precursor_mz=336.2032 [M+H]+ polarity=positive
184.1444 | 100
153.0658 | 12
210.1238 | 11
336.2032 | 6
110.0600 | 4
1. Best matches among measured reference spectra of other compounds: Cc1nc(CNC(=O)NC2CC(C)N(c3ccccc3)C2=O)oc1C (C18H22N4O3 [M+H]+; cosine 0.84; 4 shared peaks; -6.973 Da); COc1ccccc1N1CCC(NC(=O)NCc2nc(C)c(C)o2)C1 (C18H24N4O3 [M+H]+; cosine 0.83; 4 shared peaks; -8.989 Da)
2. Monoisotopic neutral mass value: 335.1957
3. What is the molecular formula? C16H25N5O3
4. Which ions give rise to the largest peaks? 210.1238 C10H16N3O2+, 184.1444 C9H18N3O+, 153.0658 C7H9N2O2+
5. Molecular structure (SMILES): CCc1nc(CNC(=O)N2CCC(CN3CCNC3=O)CC2)co1
6. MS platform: Orbitrap ID-X
7. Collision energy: NCE 20%
